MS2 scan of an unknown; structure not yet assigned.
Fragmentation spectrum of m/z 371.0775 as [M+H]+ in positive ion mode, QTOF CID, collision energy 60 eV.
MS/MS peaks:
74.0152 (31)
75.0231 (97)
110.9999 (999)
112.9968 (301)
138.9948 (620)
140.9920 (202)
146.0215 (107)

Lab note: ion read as [M+H]+, so M = 371.0775 - 1.0073 = 370.0702 Da.
Elemental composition C17H14ClF3N2O2 (+1.7 ppm, RDBE 10), picked from 165 formulas within 10 ppm.
The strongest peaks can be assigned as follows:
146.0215 C6H3F3N+, loss of C11H12ClNO2
138.9948 C7H4ClO+, loss of C10H11F3N2O
75.0231 C6H3+, loss of C11H12ClF3N2O2
74.0152 C6H2+, loss of C11H13ClF3N2O2
Output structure O=C(CCCNC(=O)c1ccc(Cl)cc1)Nc1ccc(F)c(F)c1F, formula C17H14ClF3N2O2.
